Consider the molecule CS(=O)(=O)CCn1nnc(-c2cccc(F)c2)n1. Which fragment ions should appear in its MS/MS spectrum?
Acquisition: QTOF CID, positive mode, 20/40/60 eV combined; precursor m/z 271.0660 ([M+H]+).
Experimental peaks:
mz,intensity,formula
75.0237,3,
78.9854,85,CH3O2S+
83.0301,2,
95.0297,10,C6H4F+
107.0166,97,C3H7O2S+
108.0376,8,
109.0326,5,C3H9O2S+
109.0451,8,C7H6F+
122.0274,9,
122.0406,23,
134.0410,2,
136.0437,4,
136.0567,5,
137.0513,8,
163.0670,4,
164.0736,3,
165.0578,14,C7H6FN4+
191.0736,38,C9H8FN4+
243.0607,54,
271.0667,100,C10H12FN4O2S+
